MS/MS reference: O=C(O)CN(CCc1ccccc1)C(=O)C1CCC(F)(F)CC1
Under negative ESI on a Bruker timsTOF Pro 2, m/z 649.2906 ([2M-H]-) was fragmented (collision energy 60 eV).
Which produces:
- TALL [30-100%]: 156.083, 178.087, 136.077
- MEDIUM [5-30%]: 188.090, 91.056, 176.089, 168.083, 134.060
- SHORT [0-5%]: 260.146, 74.025
